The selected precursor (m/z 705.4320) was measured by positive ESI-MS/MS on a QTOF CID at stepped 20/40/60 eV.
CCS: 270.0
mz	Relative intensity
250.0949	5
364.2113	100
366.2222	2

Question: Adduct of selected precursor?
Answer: [2M+Na]+
Question: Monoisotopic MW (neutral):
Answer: 341.2216
Question: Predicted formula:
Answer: C19H27N5O
Question: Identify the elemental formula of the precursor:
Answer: C38H54N10NaO2+
Question: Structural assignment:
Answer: CCN1CCN(C(=O)NC(C)c2cnn(Cc3ccccc3)c2)CC1
